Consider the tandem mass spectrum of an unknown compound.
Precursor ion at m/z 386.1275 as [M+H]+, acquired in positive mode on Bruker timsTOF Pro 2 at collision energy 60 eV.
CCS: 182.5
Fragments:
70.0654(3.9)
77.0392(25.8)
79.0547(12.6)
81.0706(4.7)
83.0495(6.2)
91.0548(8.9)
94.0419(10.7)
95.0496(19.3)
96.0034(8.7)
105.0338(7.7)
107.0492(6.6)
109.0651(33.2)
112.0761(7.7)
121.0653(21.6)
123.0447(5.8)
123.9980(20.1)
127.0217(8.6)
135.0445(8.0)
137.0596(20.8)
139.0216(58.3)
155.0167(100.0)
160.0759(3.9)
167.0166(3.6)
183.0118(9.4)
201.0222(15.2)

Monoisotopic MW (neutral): 385.1195
Deduce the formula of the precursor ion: C17H24NO7S+
Annotate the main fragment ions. 155.0167 C7H7O2S+, 139.0216 C7H7OS+, 137.0596 C8H9O2+, 123.9980 C6H4OS+, 121.0653 C8H9O+, 109.0651 C7H9O+, 95.0496 C6H7O+, 77.0392 C6H5+
Label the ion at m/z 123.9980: C6H4OS+
What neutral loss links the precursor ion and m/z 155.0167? C10H17NO5
What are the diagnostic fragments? 77.0392 = phenyl
Which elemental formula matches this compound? C17H23NO7S
What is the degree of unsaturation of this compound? 7
Present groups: carboxylic acid; methoxy; sulfonamide; benzene ring; morpholine
Canonical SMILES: COc1ccc(S(=O)(=O)N2CC(C)OC3(CCOC3)C2)c(CC(=O)O)c1
